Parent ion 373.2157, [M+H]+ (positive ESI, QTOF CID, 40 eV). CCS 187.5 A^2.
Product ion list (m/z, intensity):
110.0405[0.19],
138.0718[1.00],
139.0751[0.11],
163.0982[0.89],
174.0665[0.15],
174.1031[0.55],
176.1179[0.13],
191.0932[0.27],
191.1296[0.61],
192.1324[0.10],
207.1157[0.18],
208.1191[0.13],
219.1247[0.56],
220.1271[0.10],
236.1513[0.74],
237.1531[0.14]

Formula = C19H25FN6O
Name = 4-[(3R)-3-{[1-(5-fluoropyridin-2-yl)propyl]amino}pyrrolidin-1-yl]-5,6-dimethylpyrimidine-2-carboxamide
Smiles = Cc1c(C)nc(C(N)=O)nc1N1CCC(NC(CC)c2ccc(F)cn2)C1
